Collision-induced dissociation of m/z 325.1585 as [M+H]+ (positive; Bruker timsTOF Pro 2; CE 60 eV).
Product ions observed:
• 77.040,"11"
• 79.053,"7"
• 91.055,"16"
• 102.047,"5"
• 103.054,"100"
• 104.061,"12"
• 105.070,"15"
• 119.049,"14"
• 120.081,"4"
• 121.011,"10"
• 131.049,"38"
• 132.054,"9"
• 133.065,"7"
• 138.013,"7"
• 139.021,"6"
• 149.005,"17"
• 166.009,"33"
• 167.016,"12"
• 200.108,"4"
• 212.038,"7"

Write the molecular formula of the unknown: C16H24N2O3S. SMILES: CCC1CCCCN1C(=O)c1cc(S(N)(=O)=O)c(C)cc1C. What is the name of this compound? 5-(2-ethylpiperidine-1-carbonyl)-2,4-dimethylbenzene-1-sulfonamide.
